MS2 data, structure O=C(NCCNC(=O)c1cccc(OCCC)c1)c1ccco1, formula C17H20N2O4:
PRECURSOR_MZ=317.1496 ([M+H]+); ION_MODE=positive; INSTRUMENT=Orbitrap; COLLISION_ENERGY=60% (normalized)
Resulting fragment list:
[
41.0384 : 28 <C3H5+>
43.0540 : 40 <C3H7+>
55.0175 : 26 <C3H3O+>
65.0382 : 149 <C5H5+>
79.0538 : 48 <C6H7+>
91.0538 : 46 <C7H7+>
93.0331 : 75 <C6H5O+>
95.0123 : 167 <C5H3O2+>
107.0487 : 22 <C7H7O+>
111.0436 : 331
121.0280 : 999 <C7H5O2+>
121.0390 : 161
135.0801 : 31 <C9H11O+>
137.0705 : 128 <C7H9N2O+>
138.0546 : 103 <C7H8NO2+>
153.0905 : 234
163.0749 : 707 <C10H11O2+>
164.0704 : 30 <C9H10NO2+>
206.1175 : 33 <C12H16NO2+>
]
